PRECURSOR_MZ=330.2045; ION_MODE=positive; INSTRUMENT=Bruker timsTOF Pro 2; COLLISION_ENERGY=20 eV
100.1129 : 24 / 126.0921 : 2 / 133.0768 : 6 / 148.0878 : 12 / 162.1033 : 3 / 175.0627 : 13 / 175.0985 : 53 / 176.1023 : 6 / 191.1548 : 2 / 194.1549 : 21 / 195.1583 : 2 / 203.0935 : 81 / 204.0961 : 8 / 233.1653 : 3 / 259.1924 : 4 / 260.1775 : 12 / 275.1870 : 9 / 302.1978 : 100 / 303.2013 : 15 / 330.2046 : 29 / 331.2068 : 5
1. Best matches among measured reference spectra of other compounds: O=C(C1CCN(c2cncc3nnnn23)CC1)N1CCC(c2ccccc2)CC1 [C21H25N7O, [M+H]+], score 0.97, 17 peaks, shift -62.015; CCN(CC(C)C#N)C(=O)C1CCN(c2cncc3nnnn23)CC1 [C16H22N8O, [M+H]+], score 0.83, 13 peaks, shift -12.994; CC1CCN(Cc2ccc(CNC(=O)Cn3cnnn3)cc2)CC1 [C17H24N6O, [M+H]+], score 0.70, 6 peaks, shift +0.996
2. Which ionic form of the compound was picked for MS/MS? [M+H]+
3. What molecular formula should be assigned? C16H23N7O
4. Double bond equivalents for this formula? 9
5. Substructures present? amide; piperidine
6. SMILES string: CC1CCCCN1C(=O)C1CCN(c2cncc3nnnn23)CC1
